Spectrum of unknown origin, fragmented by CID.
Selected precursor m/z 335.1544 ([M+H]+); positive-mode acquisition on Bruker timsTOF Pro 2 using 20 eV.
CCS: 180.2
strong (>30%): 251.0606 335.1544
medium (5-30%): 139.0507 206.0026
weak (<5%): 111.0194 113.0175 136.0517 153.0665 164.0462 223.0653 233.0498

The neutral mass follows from [M+H]+ as 335.1544 - 1.0073 = 334.1471 Da.
formula_candidates=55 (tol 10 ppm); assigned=C16H22N4O2S; error=+2.3 ppm; rdbe=8
Peak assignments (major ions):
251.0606 C10H11N4O2S+, loss of C6H12
223.0653 C9H11N4OS+, loss of C7H12O
206.0026 C8H4N3O2S+, loss of C8H19N
139.0507 C6H7N2O2+, loss of C10H16N2S
113.0175 C4H5N2S+, loss of C12H18N2O2
Matched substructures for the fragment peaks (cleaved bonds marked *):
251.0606 *N(CC)C(=O)c1coc(Sc2ncccn2)n1
206.0026 *C(=O)c1coc(Sc2ncccn2)n1
139.0507 *c1nc(C(=O)N(*)CC)co1
113.0175 *Sc1ncccn1
Assigned: N-ethyl-N-(2-ethylbutyl)-2-(pyrimidin-2-ylsulfanyl)-1,3-oxazole-4-carboxamide / C16H22N4O2S / CCC(CC)CN(CC)C(=O)c1coc(Sc2ncccn2)n1
